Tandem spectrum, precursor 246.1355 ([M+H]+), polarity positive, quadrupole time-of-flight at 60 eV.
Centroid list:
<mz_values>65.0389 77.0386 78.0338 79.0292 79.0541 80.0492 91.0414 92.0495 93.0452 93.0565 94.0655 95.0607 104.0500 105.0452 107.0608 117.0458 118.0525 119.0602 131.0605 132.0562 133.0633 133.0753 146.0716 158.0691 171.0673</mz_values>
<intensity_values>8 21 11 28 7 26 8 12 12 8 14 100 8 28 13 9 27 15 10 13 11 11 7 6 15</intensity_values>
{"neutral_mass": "245.1277", "precursor_ion": "C12H16N5O+", "fragments": "105.0452 C6H5N2+, 95.0607 C5H7N2+, 79.0292 C4H3N2+", "formula": "C12H15N5O", "rdbe": "8", "groups": "aniline nitrogen; pyrazole", "name": "N-[(2R,3S)-2-(1-methyl-1H-pyrazol-4-yl)oxolan-3-yl]pyrazin-2-amine", "smiles": "Cn1cc(C2OCCC2Nc2cnccn2)cn1"}
